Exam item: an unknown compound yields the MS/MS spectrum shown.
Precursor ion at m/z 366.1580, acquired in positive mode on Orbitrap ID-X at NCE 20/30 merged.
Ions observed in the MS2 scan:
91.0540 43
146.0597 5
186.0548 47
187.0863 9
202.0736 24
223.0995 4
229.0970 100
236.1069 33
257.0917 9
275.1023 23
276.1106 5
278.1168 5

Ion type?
[M]+
Candidate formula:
C21H22N2O4
Q: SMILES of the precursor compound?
c1cc(OCc2ccccc2)cc2c1ccn2CCC(=O)NC(C)C(=O)O
